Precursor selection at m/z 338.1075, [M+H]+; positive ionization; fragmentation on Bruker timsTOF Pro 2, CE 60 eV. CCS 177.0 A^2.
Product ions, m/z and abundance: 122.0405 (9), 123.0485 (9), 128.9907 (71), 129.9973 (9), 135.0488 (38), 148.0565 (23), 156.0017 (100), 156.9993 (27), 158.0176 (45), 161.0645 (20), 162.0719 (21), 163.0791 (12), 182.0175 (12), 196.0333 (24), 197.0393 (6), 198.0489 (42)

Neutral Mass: 337.0993
Precursor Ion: C16H18ClFN3O2+
Fragments: 198.0489 C10H10ClFN+; 158.0176 C7H6ClFN+; 156.0017 C7H4ClFN+; 135.0488 C8H6FN+; 128.9907 C6H3ClF+
Formula: C16H17ClFN3O2
Rdbe: 9
Groups: imide, aniline nitrogen, urea, benzene ring, pyrrolidine, aryl fluoride, aryl chloride
Smiles: O=C1C2CCCN2C(=O)N1C1CCN(c2ccc(F)c(Cl)c2)C1
